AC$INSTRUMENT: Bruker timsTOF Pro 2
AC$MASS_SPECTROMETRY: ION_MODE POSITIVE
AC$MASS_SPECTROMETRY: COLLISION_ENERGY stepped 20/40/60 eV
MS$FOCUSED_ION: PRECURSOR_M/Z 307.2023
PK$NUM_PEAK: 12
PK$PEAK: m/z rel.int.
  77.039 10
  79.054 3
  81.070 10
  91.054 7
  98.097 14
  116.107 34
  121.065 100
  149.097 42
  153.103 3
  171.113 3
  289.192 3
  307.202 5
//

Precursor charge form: [M+H]+. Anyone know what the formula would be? C17H26N2O3. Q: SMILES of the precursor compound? c1(OCC)ccc(CNC(=O)NCC2CCCC2O)cc1C. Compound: 1-[(4-ethoxy-3-methylphenyl)methyl]-3-[(2-hydroxycyclopentyl)methyl]urea.
